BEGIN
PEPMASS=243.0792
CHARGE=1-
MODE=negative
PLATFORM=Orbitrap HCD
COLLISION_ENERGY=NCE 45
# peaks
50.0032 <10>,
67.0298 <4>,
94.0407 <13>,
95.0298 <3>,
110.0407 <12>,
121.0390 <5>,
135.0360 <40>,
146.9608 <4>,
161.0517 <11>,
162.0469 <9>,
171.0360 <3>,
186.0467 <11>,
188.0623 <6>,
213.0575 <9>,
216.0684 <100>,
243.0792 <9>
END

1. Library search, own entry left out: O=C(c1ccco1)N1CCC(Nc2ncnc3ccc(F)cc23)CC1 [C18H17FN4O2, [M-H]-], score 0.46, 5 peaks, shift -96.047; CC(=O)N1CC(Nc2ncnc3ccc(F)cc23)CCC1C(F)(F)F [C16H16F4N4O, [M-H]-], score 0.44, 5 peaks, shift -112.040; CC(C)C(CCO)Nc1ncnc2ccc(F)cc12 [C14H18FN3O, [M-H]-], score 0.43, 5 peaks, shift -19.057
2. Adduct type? [M-H]-
3. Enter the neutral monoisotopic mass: 244.0873
4. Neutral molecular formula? C11H9FN6
5. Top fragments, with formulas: 213.0575 C11H6FN4-, 110.0407 C6H5FN-
6. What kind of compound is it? Organoheterocyclic compounds > Pyrazolopyrimidines > Pyrazolo3,4-dpyrimidines
7. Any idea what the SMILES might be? Nc1ncnc2n[nH]c(Nc3ccc(F)cc3)c12
